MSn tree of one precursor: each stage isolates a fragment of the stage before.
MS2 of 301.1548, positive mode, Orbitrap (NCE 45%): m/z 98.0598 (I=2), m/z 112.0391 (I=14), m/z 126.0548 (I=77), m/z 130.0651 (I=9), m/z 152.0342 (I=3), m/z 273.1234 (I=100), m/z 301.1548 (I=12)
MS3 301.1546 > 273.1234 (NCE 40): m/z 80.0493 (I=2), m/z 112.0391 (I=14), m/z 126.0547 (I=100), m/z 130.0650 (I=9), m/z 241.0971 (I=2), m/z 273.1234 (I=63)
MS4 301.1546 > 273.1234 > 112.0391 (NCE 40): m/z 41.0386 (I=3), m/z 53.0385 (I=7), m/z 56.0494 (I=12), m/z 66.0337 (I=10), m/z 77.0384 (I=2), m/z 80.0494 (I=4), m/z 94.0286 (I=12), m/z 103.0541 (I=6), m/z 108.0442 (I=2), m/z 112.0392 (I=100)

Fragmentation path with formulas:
C17H21N2O3+ -(C2H4)-> C15H17N2O3+
ADDUCT: [M+H]+
FORMULA: C17H20N2O3
SMILES: CCc1ccccc1NC(=O)c1cc(=O)c(OCC)cn1C
